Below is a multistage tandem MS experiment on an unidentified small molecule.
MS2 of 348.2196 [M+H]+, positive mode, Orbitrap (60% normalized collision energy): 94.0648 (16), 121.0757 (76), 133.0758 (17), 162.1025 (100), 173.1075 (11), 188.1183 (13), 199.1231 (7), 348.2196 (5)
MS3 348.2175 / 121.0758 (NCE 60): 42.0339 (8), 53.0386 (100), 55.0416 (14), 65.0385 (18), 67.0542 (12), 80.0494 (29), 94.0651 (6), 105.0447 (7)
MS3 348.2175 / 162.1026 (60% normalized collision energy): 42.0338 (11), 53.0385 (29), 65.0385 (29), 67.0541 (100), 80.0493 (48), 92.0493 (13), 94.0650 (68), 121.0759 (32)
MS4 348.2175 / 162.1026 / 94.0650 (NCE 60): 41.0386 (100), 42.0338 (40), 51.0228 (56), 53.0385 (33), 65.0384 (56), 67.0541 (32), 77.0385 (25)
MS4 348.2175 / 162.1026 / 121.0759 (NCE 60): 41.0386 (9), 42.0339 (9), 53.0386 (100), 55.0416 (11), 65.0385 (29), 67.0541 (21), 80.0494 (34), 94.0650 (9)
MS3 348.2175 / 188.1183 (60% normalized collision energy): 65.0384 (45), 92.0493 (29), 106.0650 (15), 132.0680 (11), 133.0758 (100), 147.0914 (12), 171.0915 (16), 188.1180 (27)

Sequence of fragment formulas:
C21H26N5+, minus C14H17N3 gives C7H9N2+
C21H26N5+, minus C12H14N2 gives C9H12N3+, minus C2H3N gives C7H9N2+
C21H26N5+, minus C10H12N2 gives C11H14N3+
formula	C21H25N5
smiles	c12ccccc1n(C1CN(c3nc(C)nc4c3CCC4)C1)c(C(C)C)n2
